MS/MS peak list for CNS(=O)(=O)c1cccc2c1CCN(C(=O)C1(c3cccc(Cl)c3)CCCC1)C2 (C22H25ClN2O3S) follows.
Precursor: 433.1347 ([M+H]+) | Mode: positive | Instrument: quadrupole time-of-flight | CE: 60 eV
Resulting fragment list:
- DOMINANT [30-100%]: 125.016 [C7H6Cl+]
- INTERMEDIATE [5-30%]: 103.055 [C8H7+] 115.055 [C9H7+] 117.071 [C9H9+] 128.062 [C10H8+] 178.078 179.063 [C11H12Cl+] 227.062
